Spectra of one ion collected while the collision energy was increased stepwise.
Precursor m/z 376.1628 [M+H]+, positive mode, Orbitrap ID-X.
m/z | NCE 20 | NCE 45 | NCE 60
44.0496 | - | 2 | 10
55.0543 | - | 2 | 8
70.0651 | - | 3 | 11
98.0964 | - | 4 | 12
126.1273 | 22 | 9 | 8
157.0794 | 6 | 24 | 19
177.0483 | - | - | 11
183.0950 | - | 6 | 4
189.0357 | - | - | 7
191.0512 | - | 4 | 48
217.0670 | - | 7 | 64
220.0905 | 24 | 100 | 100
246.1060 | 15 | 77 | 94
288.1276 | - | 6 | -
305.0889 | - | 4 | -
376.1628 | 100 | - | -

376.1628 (C18H26N5S2+) is most intense at low collision energy but is overtaken by 220.0905 (C11H14N3S+) at high collision energy.
FRAGMENTS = 246.1060 C13H16N3S+; 220.0905 C11H14N3S+; 217.0670 C11H11N3S+; 191.0512 C9H9N3S+; 177.0483 C9H9N2S+; 157.0794 C7H13N2S+; 70.0651 C4H8N+; 44.0496 C2H6N+
FORMULA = C18H25N5S2
SMILES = CCCc1cc2c(N3CCN(C4=NCC(C)(C)S4)CC3)ncnc2s1
NAME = MI 2
